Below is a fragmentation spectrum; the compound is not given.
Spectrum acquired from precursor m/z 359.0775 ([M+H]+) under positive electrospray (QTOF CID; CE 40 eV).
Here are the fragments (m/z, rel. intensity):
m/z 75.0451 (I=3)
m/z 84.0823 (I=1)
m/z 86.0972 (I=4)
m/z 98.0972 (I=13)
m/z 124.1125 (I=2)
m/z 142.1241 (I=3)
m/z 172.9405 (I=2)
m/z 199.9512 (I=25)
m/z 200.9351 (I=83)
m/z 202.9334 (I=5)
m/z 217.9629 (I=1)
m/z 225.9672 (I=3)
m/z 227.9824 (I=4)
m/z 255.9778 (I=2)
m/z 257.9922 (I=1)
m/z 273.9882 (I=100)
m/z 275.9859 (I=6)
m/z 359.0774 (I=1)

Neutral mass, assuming [M+H]+: 359.0775 - 1.0073 = 358.0702 Da.
The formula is C15H20BrFN2O2 (+2.8 ppm, RDBE 6).
Explaining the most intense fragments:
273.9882 C10H10BrFNO2+, loss of piperidine (C5H11N)
227.9824 C9H8BrFN+, loss of C6H13NO2
225.9672 C9H6BrFN+, loss of C6H15NO2
200.9351 C7H3BrFO+, loss of C8H18N2O
199.9512 C7H4BrFN+, loss of C8H17NO2
98.0972 C6H12N+, loss of C9H9BrFNO2
86.0972 C5H12N+, loss of C10H9BrFNO2
Rough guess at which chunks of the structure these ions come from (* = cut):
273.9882 *CC(CO)NC(=O)c1cc(Br)ccc1F
200.9351 *C(=O)c1cc(Br)ccc1F
98.0972 *CN1CCCCC1
86.0972 *N1CCCCC1
Our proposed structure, O=C(NC(CO)CN1CCCCC1)c1cc(Br)ccc1F, matches the formula C15H20BrFN2O2.
